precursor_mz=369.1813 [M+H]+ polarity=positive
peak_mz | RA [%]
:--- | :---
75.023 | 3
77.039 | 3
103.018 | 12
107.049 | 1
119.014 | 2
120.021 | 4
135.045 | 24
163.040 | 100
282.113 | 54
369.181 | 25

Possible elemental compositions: C21H24N2O4 (+1.1 ppm), C22H20N6 (-2.5 ppm), C22H25FN2S (+4.8 ppm), C17H34ClO2PS (+9.4 ppm); 70 CHNOPSFCl formulas within 10 ppm. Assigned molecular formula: C21H24N2O4. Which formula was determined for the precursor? C21H25N2O4+. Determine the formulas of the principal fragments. 282.113 C17H16NO3+; 163.040 C9H7O3+; 135.045 C8H7O2+; 120.021 C7H4O2+; 103.018 C7H3O+. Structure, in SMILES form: COC(=O)c1ccc(C(=O)NCc2ccc(CN3CCOCC3)cc2)cc1. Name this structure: methyl 4-[({4-[(morpholin-4-yl)methyl]phenyl}methyl)carbamoyl]benzoate. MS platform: Bruker timsTOF Pro 2. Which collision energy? stepped 20/40/60 eV. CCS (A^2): 191.9.
